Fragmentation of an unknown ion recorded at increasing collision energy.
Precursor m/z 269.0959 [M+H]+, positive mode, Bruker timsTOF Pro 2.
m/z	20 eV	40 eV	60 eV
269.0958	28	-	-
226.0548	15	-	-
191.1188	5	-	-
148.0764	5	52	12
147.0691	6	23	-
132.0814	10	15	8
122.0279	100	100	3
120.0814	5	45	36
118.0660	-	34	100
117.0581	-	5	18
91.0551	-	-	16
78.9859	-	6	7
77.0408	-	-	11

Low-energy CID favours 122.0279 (C3H8NO2S+), whereas high-energy CID favours 118.0660 (C8H8N+).
1. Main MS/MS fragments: 226.0548 C10H12NO3S+; 132.0814 C9H10N+; 122.0279 C3H8NO2S+; 120.0814 C8H10N+; 118.0660 C8H8N+; 117.0581 C8H7N+; 91.0551 C7H7+
2. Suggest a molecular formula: C12H16N2O3S
3. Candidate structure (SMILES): CN(CC(=O)N1CCc2ccccc21)S(C)(=O)=O
4. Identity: N-[2-(2,3-dihydro-1H-indol-1-yl)-2-oxoethyl]-N-methylmethanesulfonamide
